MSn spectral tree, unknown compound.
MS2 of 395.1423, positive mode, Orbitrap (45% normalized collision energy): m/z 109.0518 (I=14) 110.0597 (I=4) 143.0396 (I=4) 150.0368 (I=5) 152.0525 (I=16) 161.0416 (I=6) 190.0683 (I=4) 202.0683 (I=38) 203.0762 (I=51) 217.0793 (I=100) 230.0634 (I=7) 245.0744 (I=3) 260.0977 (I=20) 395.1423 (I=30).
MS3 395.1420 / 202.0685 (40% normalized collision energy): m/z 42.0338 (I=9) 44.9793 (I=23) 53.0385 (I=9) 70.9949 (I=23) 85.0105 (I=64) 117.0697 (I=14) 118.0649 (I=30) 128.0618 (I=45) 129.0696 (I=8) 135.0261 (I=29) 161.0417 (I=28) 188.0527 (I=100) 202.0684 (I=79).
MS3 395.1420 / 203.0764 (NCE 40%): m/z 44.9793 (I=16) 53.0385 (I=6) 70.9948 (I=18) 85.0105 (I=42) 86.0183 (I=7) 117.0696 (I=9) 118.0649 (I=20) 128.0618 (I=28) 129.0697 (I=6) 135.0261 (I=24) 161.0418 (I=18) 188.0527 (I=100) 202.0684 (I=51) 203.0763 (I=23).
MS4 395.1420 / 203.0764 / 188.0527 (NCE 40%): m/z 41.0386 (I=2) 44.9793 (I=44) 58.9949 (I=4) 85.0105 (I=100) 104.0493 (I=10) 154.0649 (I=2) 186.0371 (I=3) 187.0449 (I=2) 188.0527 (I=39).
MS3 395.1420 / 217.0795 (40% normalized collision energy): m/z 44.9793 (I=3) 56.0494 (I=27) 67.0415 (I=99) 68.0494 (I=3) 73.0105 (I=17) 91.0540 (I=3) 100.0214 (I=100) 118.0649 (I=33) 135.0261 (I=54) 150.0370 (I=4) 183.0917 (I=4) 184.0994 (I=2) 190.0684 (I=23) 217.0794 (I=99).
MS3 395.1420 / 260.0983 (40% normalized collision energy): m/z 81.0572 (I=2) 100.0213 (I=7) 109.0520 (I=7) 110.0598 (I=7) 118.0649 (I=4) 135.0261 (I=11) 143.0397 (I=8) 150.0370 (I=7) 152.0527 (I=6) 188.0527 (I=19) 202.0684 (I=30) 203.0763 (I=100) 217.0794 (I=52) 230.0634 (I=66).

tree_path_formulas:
C22H23N2O3S+, minus C10H11NO3 gives C12H12NS+
C22H23N2O3S+, minus C10H10NO3 gives C12H13NS+, minus CH3 gives C11H10NS+
C22H23N2O3S+, minus C10H10O3 gives C12H13N2S+
C22H23N2O3S+, minus C8H7O2 gives C14H16N2OS+
Q: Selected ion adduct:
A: [M+H]+
Q: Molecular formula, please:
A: C22H22N2O3S
Q: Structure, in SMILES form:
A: CC(=O)c1ccc(OCC(=O)NCc2sc(-c3ccccc3C)nc2C)cc1
